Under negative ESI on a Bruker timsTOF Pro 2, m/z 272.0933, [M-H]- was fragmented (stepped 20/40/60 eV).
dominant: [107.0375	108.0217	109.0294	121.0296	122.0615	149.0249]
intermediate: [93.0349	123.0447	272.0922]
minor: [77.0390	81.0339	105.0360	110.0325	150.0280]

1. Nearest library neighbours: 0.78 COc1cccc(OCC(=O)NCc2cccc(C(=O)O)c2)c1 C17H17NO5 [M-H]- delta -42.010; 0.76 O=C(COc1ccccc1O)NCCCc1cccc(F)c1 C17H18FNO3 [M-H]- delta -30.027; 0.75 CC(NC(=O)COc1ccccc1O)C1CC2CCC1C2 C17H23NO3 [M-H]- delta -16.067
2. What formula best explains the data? C15H15NO4
3. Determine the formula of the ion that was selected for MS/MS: C15H14NO4-
4. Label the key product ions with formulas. 149.0249 C8H5O3-; 123.0447 C7H7O2-; 122.0615 C7H8NO-; 121.0296 C7H5O2-; 109.0294 C6H5O2-; 108.0217 C6H4O2-; 107.0375 C6H5NO-; 93.0349 C6H5O-
5. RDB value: 9
6. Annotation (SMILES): COc1ccccc1NC(=O)COc1ccccc1O
